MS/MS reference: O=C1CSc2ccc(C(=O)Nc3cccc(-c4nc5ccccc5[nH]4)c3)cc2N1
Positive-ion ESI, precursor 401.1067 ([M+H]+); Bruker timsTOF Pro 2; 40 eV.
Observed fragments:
122.007:3[C6H4NS+] 164.018:11[C8H6NOS+] 166.032:3[C8H8NOS+] 192.012:81[C9H6NO2S+] 193.077:7[C13H9N2+] 194.009:4 209.095:4 210.102:2[C13H12N3+] 211.086:6[C13H11N2O+] 236.082:10[C14H10N3O+] 355.116:2[C21H15N4O2+] 359.095:11[C20H15N4OS+] 373.111:5[C21H17N4OS+] 383.095:2[C22H15N4OS+] 401.107:100[C22H17N4O2S+]
